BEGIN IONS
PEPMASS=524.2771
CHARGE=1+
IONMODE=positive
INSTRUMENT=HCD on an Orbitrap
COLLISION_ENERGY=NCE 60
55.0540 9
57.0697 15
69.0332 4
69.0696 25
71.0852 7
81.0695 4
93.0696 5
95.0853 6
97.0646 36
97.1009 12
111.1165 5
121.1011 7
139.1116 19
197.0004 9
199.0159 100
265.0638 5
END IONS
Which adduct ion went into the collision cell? [M+NH4]+. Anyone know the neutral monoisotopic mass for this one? 506.2435. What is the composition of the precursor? C28H43ClNO6+. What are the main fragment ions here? 199.0159 C9H8ClO3+, 197.0004 C9H6ClO3+, 139.1116 C9H15O+, 97.1009 C7H13+, 97.0646 C6H9O+, 69.0696 C5H9+, 57.0697 C4H9+, 55.0540 C4H7+. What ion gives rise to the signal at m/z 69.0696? C5H9+. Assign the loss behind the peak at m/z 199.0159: C19H35NO3. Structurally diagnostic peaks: 69.0696 = prenyl cation; 57.0697 = butyl cation. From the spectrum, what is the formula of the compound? C28H39ClO6. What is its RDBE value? 9. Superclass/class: Organic oxygen compounds > Organooxygen compounds > Carbonyl compounds. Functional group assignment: ester; ketone; aldehyde; phenol; benzene ring; aryl chloride. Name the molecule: Cylindrol A4. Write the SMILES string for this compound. CC(=CCc1c(O)c(Cl)c(C)c(C=O)c1O)C(CC1(C)C(C)CCC(=O)C1C)OC(=O)CC(C)C.
